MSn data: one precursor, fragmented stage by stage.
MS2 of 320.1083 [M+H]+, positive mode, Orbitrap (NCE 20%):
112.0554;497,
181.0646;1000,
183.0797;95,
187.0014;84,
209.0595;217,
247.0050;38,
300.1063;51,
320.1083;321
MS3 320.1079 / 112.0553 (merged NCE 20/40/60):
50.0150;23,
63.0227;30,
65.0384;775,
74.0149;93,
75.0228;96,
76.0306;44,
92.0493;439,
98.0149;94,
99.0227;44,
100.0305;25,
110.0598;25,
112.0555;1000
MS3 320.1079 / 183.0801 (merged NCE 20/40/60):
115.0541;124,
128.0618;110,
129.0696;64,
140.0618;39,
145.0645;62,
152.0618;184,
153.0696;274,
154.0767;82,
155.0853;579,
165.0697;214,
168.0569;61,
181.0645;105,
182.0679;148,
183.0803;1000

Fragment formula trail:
C20H15FNO2+, minus C14H8O2 gives C6H7FN+
C20H15FNO2+, minus C7H4FNO gives C13H11O+
Which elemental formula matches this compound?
C20H14FNO2
Assigned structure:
O=C(Cc1coc2ccc3ccccc3c12)Nc1ccccc1F
